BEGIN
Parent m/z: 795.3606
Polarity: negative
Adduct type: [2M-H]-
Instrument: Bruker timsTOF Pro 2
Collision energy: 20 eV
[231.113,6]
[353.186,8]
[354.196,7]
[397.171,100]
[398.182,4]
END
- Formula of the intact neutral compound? C22H26N2O5
- Enter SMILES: CCC1(c2ccc(NC(=O)C3(C(=O)O)CC4(CCC4)C3)cc2)CCC(=O)NC1=O
